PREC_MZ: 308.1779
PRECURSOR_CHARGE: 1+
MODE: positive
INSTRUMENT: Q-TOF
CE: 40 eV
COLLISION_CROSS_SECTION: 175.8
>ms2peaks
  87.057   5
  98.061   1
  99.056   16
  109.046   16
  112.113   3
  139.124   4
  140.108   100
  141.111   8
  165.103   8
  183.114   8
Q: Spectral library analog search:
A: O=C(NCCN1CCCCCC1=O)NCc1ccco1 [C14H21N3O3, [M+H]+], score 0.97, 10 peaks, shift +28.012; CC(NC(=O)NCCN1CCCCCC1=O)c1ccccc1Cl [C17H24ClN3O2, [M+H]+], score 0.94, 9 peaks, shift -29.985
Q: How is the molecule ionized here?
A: [M+H]+
Q: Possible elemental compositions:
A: C13H23F2N3O3 (-0.4 ppm), C9H22FN9S (+1.1 ppm), C16H22FN3O2 (+3.3 ppm), C19H21N3O (+7.0 ppm), C14H30NO2PS (-9.3 ppm); 19 CHNOPSFCl formulas within 10 ppm
Q: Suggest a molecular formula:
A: C16H22FN3O2
Q: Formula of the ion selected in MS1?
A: C16H23FN3O2+
Q: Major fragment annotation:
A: 183.114 C9H15N2O2+, 140.108 C8H14NO+, 109.046 C7H6F+, 99.056 C4H7N2O+, 87.057 C3H7N2O+
Q: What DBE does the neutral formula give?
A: 7
Q: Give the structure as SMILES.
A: O=C(NCCN1CCCCCC1=O)NCc1ccc(F)cc1
